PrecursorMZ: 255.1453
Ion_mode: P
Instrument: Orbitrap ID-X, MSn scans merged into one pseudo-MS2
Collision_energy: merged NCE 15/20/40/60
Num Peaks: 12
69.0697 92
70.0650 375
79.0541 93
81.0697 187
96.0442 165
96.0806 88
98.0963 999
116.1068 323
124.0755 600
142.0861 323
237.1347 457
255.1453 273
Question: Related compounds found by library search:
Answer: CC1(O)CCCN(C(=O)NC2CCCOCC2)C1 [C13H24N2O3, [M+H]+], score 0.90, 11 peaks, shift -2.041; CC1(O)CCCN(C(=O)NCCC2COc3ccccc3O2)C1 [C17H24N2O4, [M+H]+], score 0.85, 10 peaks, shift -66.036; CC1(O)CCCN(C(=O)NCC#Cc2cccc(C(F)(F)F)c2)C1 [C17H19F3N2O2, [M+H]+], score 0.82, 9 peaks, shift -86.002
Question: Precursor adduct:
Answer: [M+H]+
Question: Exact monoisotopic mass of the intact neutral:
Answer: 254.1379
Question: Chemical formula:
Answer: C11H18N4O3
Question: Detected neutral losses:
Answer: H2O (water) to 237.1347
Question: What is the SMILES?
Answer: Cc1nc(CNC(=O)N2CCCC(C)(O)C2)no1
